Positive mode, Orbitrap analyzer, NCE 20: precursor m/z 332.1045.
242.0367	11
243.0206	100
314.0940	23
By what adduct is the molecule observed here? [M+H]+. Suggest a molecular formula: C18H18ClNO3. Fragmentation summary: 314.0940 C18H17ClNO2+; 243.0206 C14H8ClO2+; 242.0367 C14H9ClNO+. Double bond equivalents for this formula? 10. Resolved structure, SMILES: CCC(CO)NC(=O)c1ccccc1C(=O)c1ccc(Cl)cc1.
